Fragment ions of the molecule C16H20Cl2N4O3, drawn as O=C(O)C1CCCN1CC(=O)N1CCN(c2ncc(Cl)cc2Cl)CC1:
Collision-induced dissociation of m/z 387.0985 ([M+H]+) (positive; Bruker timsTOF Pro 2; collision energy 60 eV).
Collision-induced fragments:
strong (>30%): 100.076 [C5H10NO+] 128.071 [C6H10NO2+]
medium (5-30%): 70.066 [C4H8N+] 82.066 [C5H8N+] 188.999 [C7H7Cl2N2+]
weak (<5%): 84.082 [C5H10N+] 110.061 [C6H8NO+]
